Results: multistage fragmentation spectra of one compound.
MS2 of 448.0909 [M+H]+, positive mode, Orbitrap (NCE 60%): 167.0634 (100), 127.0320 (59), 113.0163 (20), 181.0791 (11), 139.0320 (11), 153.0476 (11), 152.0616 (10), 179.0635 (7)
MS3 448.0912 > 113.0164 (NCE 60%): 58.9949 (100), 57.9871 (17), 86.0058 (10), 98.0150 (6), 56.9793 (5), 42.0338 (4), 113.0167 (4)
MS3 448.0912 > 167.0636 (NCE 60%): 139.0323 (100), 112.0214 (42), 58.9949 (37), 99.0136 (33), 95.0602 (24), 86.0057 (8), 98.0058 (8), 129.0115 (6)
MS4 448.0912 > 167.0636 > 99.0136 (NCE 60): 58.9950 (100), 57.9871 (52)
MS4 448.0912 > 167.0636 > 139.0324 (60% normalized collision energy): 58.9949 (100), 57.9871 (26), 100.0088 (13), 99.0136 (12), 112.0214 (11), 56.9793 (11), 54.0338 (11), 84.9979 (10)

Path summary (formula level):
C21H23ClN3O2S2+ -(C17H18ClNO2S)-> C4H5N2S+
C21H23ClN3O2S2+ -(C13H12ClNO2S)-> C8H11N2S+ -(C4H6N)-> C4H5NS+
C21H23ClN3O2S2+ -(C13H12ClNO2S)-> C8H11N2S+ -(C2H4)-> C6H7N2S+
Write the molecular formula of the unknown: C21H22ClN3O2S2
What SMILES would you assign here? N(CC1CCCN(c2nccs2)C1)S(=O)(=O)c1cccc(-c2ccc(Cl)cc2)c1
